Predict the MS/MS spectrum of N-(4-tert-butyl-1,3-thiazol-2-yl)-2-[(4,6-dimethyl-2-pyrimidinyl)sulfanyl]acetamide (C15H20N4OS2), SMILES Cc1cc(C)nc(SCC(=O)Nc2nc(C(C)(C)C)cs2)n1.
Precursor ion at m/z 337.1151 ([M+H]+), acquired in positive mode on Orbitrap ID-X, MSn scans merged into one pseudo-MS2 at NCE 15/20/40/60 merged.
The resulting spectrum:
big peaks [30-100%]: 153.0480 [C7H9N2S+] / 181.0430 [C8H9N2OS+]. mid-size peaks [5-30%]: 67.0290 / 94.0650 / 157.0793 [C7H13N2S+]. small peaks [0-5%]: 53.0385 / 65.0385 / 80.0494 / 95.0729 / 125.0708 / 337.1148 [C15H21N4OS2+].
